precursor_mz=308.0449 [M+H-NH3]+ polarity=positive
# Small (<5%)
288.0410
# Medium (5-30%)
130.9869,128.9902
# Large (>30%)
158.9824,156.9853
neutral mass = 324.0653
formula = C13H13ClF4N2O
fragments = 156.9853 C7H3ClFO+, 128.9902 C6H3ClF+
smiles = NC1CCC(C(F)(F)F)N(C(=O)c2cccc(F)c2Cl)C1
name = 1-(2-chloro-3-fluorobenzoyl)-6-(trifluoromethyl)piperidin-3-amine
instrument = Bruker timsTOF Pro 2
collision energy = 40 eV
ccs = 152.5
